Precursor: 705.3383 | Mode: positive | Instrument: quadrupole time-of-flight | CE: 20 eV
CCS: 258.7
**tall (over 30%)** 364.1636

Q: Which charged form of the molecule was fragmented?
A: [2M+Na]+
Q: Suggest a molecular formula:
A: C19H23N3O3
Q: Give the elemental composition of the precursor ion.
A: C38H46N6NaO6+
Q: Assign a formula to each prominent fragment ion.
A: 364.1636 C19H23N3NaO3+
